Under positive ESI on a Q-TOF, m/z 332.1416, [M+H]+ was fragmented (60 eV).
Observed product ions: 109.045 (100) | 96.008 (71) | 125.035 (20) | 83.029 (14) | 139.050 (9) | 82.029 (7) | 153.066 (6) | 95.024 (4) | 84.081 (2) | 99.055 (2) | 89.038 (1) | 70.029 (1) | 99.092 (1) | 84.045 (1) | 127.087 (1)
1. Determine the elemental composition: C17H18FN3O3
2. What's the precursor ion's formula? C17H19FN3O3+
3. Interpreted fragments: 125.035 C5H5N2O2+, 109.045 C7H6F+, 96.008 C4H2NO2+
4. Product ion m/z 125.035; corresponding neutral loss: C12H14FNO
5. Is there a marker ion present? 109.045 = fluorobenzyl
6. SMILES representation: O=C(Cc1cccc(F)c1)N1CCCN(C(=O)c2ccon2)CC1
